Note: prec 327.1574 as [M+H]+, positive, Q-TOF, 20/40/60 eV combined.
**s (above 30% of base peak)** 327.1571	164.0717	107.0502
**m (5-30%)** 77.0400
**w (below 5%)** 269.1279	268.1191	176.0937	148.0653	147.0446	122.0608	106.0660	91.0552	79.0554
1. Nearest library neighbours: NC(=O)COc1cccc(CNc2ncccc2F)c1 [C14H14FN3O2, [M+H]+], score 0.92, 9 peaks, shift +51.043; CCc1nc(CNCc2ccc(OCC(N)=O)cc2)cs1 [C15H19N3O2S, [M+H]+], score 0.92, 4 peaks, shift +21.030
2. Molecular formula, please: C16H18N6O2
3. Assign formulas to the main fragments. 164.0717 C9H10NO2+; 107.0502 C7H7O+; 79.0554 C6H7+; 77.0400 C6H5+
4. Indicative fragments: 91.0552 = benzyl/tropylium; 77.0400 = phenyl
5. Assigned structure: CCn1cnc2c(NCc3cccc(OCC(N)=O)c3)ncnc21
